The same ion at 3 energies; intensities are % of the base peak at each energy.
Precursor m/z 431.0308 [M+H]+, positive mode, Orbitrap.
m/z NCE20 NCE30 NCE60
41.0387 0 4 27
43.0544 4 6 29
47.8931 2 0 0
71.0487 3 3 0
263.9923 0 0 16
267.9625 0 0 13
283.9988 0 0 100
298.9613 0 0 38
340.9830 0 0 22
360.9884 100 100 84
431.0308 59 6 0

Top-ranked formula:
C17H14Cl2F2N4OS
Name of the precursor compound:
BMS-5
Proposed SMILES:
CC(C)C(=O)Nc1ncc(-c2cc(C(F)F)nn2-c2c(Cl)cccc2Cl)s1
